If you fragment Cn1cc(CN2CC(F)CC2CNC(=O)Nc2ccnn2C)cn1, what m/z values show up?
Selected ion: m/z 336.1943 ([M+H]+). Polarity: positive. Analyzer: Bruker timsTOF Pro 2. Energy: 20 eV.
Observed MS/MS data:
95.061 (100, C5H7N2+), 102.072 (2, C5H9FN+), 119.098 (5, C5H12FN2+), 124.051 (13, C5H6N3O+), 131.098 (4, C6H12FN2+), 196.125 (7, C10H15FN3+), 213.151 (49, C10H18FN4+), 218.104 (33, C10H12N5O+), 336.194 (14, C15H23FN7O+)
